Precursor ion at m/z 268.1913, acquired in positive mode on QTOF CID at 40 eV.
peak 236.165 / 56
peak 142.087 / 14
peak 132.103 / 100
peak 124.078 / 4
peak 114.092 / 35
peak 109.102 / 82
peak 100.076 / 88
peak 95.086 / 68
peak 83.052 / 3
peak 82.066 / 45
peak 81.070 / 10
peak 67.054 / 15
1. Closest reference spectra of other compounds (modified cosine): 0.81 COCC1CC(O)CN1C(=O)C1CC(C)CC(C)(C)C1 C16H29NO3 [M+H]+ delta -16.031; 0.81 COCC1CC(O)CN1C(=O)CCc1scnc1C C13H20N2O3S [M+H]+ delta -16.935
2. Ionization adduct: [M+H]+
3. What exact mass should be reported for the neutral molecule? 267.1834
4. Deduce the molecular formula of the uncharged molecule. C15H25NO3
5. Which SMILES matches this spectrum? C12CCC(C1)C(CC(=O)N1CC(O)CC1COC)C2
